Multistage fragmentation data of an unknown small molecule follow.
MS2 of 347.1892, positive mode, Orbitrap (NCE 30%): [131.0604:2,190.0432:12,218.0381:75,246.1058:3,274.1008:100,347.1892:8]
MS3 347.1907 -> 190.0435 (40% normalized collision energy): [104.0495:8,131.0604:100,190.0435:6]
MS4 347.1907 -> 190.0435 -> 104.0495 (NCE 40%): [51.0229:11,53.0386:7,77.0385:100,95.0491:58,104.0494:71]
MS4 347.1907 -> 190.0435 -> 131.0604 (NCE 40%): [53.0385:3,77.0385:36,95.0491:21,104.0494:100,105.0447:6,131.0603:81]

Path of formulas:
C18H27N4OS+ -(C9H19NO)-> C9H8N3S+ -(CHNS)-> C8H7N2+
- Which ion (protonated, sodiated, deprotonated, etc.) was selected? [M+H]+
- Molecular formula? C18H26N4OS
- Structural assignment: CC(CC)NC(=O)CSc1nc(NCCCC)c2ccccc2n1
